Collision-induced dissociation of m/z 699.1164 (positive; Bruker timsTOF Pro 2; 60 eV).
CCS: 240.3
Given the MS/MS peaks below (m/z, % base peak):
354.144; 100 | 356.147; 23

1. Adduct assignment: [2M+H]+
2. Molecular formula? C15H15N3O3S2
